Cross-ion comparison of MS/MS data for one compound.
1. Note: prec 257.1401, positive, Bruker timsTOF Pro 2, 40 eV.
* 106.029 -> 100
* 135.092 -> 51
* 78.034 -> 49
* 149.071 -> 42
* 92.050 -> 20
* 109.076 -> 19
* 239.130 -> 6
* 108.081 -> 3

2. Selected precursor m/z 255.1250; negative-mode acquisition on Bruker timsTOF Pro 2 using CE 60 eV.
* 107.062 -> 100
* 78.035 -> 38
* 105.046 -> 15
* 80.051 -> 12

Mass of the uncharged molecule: 256.1328 from 257.1401 as [M+H]+; 256.1323 from 255.1250 as [M-H]-.
1. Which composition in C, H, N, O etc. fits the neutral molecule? C14H16N4O
2. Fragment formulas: from the [M-H]- precursor, 107.062 C6H7N2-, 105.046 C6H5N2-, 80.051 C5H6N-, 78.035 C5H4N-
3. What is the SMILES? Cc1ccnc(NCCNC(=O)c2cccnc2)c1
